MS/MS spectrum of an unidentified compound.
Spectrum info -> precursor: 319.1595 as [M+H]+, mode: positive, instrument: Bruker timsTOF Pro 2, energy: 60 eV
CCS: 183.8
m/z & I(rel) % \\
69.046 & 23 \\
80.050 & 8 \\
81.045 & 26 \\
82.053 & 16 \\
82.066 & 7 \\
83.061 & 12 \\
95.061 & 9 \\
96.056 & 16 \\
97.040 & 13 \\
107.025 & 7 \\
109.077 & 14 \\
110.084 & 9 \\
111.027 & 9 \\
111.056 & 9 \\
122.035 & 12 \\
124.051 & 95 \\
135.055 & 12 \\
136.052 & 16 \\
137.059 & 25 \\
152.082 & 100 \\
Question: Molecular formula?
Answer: C16H22N4OS
Question: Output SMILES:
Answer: CCc1nn(C)cc1NC(=O)N1CCc2sccc2C1CC
